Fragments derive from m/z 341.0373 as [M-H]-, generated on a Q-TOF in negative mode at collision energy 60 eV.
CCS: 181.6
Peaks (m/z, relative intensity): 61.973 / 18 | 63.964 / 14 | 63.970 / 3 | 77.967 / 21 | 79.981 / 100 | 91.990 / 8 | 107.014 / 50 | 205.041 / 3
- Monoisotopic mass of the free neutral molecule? 342.0441
- Can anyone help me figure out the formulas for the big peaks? 107.014 C6H3O2-; 79.981 H2NO2S-; 77.967 NO2S-
- Fragment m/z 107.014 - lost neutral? C8H11ClN2O2S
- Elemental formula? C14H15ClN2O4S
- Functional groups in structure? amide; sulfonamide; benzene ring; furan; aryl chloride
- What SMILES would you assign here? c1(Cl)cc(N(C)C(=O)c2cc(S(N)(=O)=O)c(C)o2)ccc1C
- Putative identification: N-(3-chloro-4-methylphenyl)-N,5-dimethyl-4-sulfamoylfuran-2-carboxamide
